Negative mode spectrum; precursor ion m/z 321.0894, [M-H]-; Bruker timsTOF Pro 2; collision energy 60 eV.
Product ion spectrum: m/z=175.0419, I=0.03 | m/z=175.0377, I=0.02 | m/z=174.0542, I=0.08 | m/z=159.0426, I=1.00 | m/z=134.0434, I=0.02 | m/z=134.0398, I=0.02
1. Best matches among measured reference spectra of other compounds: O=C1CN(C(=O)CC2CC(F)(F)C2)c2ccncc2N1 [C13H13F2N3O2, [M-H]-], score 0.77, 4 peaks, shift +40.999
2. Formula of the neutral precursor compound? C13H17F3N2O2S
3. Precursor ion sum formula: C13H16F3N2O2S-
4. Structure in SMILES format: Cc1ccc(S(=O)(=O)NC(CN)C2CC2)cc1C(F)(F)F
5. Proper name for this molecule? N-(2-amino-1-cyclopropylethyl)-4-methyl-3-(trifluoromethyl)benzene-1-sulfonamide
